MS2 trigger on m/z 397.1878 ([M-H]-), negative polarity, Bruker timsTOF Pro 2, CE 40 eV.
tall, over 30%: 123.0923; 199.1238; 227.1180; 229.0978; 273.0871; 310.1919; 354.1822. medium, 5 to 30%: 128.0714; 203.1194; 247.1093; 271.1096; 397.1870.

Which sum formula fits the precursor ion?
C21H25N4O4-
Ion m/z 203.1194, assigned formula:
C12H15N2O-
Which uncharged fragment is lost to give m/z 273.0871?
C7H12N2
Formula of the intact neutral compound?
C21H26N4O4
Index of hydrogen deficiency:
11
Groups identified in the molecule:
carboxylic acid; amide; benzene ring; piperidine; pyrazole
Substance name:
1-[4-(3-tert-butyl-1H-pyrazole-5-amido)benzoyl]piperidine-4-carboxylic acid
Translate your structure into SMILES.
CC(C)(C)c1cc(C(=O)Nc2ccc(C(=O)N3CCC(C(=O)O)CC3)cc2)[nH]n1
